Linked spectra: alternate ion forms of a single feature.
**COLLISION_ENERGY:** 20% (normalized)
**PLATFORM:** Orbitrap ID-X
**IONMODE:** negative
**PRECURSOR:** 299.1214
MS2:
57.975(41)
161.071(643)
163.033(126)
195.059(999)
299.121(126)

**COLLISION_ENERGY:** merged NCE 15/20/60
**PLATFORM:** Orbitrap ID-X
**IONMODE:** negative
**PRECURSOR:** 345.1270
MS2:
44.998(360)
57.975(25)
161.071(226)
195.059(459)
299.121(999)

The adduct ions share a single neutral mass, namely 300.1287 from 299.1214 as [M-H]-; 300.1288 from 345.1270 as [M+HCOO]-.
{"formula": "C17H20N2OS", "fragments": "from the [M+HCOO]- precursor, 299.121 C17H19N2OS-, 195.059 C9H11N2OS-", "name": "Thiourea, 1-(2-methoxybenzyl)-3-phenethyl-", "smiles": "COc1ccccc1CNC(=S)NCCc1ccccc1"}
